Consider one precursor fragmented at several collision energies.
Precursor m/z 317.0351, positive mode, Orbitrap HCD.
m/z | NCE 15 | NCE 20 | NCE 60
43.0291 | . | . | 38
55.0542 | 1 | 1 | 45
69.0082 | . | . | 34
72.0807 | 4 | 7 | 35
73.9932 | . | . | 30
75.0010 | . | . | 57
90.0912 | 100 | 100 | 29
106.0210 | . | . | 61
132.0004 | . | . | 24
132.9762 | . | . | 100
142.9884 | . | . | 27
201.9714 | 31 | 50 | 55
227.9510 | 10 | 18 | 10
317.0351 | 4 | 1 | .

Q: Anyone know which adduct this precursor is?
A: [M+H]+
Q: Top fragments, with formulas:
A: 227.9510 C4HF3N3OS2+; 201.9714 C3H3F3N3S2+; 90.0912 C4H12NO+; 72.0807 C4H10N+; 69.0082 C2HN2O+; 55.0542 C4H7+; 43.0291 CH3N2+
Q: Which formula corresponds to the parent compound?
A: C8H11F3N4O2S2
Q: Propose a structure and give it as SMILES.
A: CC(CO)CNC(=O)Nc1nnc(SC(F)(F)F)s1
